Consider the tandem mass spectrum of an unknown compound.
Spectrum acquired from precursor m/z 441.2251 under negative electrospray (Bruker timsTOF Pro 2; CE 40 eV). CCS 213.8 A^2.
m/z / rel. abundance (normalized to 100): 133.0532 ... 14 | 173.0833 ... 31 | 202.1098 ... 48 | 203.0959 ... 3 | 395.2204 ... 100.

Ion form [M+HCOO]-; neutral M computed as 441.2251 - 44.9982 = 396.2269.
formula_candidates=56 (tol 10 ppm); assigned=C21H28N6O2; error=-1.2 ppm; rdbe=11
MS2 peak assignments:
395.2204 C21H27N6O2-, loss of formic acid from the adduct (CH2O2)
202.1098 C10H12N5-, loss of C12H17NO4
173.0833 C9H9N4-, loss of C13H20N2O4
133.0532 C6H5N4-, loss of C16H24N2O4
Rough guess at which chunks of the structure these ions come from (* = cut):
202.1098 *N1CCC(Nc2ccc3nccn3n2)C1
133.0532 *Nc1ccc2nccn2n1
On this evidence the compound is 1-(1-cyclopentanecarbonylpyrrolidine-2-carbonyl)-N-{imidazo[1,2-b]pyridazin-6-yl}pyrrolidin-3-amine (C21H28N6O2), SMILES O=C(C1CCCN1C(=O)C1CCCC1)N1CCC(Nc2ccc3nccn3n2)C1.
